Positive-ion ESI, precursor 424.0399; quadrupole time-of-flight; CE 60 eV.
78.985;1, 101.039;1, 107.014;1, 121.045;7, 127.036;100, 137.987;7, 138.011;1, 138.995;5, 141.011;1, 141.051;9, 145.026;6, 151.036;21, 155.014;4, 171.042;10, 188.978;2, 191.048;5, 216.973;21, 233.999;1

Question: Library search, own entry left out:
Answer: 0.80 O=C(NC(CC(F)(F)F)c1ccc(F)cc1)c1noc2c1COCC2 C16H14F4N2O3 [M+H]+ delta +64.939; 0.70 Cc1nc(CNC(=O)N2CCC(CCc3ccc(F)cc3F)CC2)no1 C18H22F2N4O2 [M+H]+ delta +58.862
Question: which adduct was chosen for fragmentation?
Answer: [M+H]+
Question: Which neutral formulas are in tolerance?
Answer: C12H20ClFNO8PS (+1.5 ppm), C17H14ClF4NO3S (+1.7 ppm), C18H10ClN7O2S (+5.0 ppm); 274 CHNOPSFCl formulas within 10 ppm
Question: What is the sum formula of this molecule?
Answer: C17H14ClF4NO3S
Question: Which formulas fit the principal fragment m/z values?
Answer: 191.048 C9H7F4+, 171.042 C9H6F3+, 151.036 C9H5F2+, 138.995 C7H4ClO+, 137.987 C7H3ClO+
Question: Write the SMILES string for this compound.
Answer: CC(NC(=O)c1cc(S(C)(=O)=O)ccc1Cl)(c1ccc(F)cc1)C(F)(F)F
